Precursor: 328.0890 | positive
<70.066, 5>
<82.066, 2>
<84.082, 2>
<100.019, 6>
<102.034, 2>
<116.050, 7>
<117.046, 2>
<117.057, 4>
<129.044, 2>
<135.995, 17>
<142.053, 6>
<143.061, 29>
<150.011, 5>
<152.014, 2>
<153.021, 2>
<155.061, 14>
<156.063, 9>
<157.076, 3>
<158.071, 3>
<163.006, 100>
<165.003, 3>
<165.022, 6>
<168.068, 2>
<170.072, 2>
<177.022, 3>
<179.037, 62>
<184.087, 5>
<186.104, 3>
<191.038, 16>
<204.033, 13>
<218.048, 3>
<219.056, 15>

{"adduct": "[M+H]+", "formula": "C14H18ClN3O2S", "fragments": "204.033 C10H7ClN3+, 191.038 C10H8ClN2+, 179.037 C9H8ClN2+, 163.006 C8H4ClN2+, 155.061 C10H7N2+, 143.061 C9H7N2+, 135.995 C7H3ClN+, 116.050 C8H6N+", "smiles": "CS(=O)(=O)CCN1CCN(c2ccc(C#N)cc2Cl)CC1", "instrument": "Bruker timsTOF Pro 2", "collision_energy": "60 eV", "ccs": "179.8"}
